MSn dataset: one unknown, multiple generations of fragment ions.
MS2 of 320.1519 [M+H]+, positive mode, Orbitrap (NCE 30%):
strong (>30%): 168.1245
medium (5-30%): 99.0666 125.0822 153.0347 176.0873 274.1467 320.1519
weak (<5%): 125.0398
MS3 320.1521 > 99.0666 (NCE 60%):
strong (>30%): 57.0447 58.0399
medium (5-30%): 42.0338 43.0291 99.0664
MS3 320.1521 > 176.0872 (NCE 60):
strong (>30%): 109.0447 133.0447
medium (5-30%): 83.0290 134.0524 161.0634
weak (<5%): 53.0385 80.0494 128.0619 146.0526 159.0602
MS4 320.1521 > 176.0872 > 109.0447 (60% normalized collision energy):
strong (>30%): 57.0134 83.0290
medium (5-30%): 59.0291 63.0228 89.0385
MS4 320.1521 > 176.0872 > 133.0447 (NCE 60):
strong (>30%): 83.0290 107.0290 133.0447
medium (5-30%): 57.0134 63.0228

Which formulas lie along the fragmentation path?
C15H19FN5O2+ -(C12H12FNO2)-> C3H7N4+
C15H19FN5O2+ -(C4H8N4O2)-> C11H11FN+ -(C4H5N)-> C7H6F+
C15H19FN5O2+ -(C4H8N4O2)-> C11H11FN+ -(C2H5N)-> C9H6F+
Question: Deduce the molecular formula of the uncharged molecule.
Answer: C15H18FN5O2
Question: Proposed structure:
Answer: Cn1cnnc1N1CCN(C(C(=O)O)c2ccc(F)cc2)CC1
